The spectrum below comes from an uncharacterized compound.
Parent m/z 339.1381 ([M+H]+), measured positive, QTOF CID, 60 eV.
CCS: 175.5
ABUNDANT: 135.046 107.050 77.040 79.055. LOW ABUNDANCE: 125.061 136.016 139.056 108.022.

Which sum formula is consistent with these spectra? C16H22N2O4S. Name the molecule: 2-[1-(3-hydroxy-4-methylbenzoyl)piperidin-3-yl]-1lambda6,2-thiazolidine-1,1-dione. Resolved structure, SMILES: Cc1ccc(C(=O)N2CCCC(N3CCCS3(=O)=O)C2)cc1O.
